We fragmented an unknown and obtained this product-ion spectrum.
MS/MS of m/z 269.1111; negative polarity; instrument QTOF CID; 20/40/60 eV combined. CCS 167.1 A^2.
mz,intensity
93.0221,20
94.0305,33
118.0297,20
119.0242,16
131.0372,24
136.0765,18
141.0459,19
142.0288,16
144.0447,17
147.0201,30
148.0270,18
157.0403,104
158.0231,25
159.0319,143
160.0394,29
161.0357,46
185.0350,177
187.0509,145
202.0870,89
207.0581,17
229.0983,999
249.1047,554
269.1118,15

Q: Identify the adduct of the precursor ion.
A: [M-H]-
Q: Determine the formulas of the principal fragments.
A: 249.1047 C13H14FN2O2-, 229.0983 C13H13N2O2-, 185.0350 C10H5N2O2-
Q: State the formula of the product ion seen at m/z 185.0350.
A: C10H5N2O2-
Q: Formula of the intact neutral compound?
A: C13H16F2N2O2
Q: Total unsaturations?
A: 6
Q: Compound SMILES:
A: C1(NC(=O)c2ccc(OC(C)C)nc2)CC(F)(F)C1
Q: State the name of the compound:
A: N-(3,3-difluorocyclobutyl)-6-(propan-2-yloxy)pyridine-3-carboxamide
